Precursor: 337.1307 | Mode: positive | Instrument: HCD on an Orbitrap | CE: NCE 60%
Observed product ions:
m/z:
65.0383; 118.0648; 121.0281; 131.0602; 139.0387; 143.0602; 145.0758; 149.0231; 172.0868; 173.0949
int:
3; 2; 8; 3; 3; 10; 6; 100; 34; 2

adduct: [M+H]+
precursor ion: C18H17N4O3+
fragments: 172.0868 C10H10N3+, 149.0231 C8H5O3+, 143.0602 C9H7N2+
formula: C18H16N4O3
rdbe: 13
groups: amide, benzene ring, pyridine, pyrazole
smiles: Cn1cc(-c2ccc(CNC(=O)c3ccc4c(c3)OCO4)cn2)cn1
